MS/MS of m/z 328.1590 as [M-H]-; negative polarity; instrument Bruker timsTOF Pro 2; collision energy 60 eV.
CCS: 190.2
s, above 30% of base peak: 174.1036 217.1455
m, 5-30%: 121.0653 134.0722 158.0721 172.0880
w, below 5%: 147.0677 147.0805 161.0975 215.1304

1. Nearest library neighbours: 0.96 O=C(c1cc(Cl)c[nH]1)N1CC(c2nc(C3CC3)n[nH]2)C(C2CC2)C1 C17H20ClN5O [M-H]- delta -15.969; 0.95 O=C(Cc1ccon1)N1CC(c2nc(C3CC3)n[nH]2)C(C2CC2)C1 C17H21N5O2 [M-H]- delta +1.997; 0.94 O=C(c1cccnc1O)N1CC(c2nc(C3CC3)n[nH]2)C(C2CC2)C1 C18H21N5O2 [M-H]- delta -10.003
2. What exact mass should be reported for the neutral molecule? 329.1652
3. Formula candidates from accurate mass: C17H20FN5O (+3.3 ppm), C17H28FNS2 (+4.7 ppm), C16H28ClN3S (-9.0 ppm); 33 CHNOPSFCl formulas within 10 ppm
4. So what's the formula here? C17H20FN5O
5. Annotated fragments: 217.1455 C12H17N4-; 174.1036 C10H12N3-; 134.0722 C7H8N3-
6. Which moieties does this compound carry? amide; pyrrolidine; aryl fluoride
7. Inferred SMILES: O=C(c1cc(F)c[nH]1)N1CC(c2nc(C3CC3)n[nH]2)C(C2CC2)C1
